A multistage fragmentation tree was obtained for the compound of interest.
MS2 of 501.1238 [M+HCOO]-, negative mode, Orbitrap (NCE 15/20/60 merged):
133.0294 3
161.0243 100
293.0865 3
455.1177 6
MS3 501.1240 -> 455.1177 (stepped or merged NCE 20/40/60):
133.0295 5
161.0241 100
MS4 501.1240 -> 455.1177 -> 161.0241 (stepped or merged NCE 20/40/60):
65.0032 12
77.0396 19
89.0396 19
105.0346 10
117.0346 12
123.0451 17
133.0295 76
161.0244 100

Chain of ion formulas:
C21H25O14- -(CH2O2)-> C20H23O12- -(C11H18O9)-> C9H5O3-
Which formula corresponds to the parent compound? C20H24O12. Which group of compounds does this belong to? Phenylpropanoids and polyketides > Coumarins and derivatives > Coumarin glycosides. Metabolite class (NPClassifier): Shikimates and Phenylpropanoids > Coumarins > Simple coumarins. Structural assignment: O=c1ccc2ccc(OC3OC(COC4OCC(O)(CO)C4O)C(O)C(O)C3O)cc2o1. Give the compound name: apiosylskimmin.
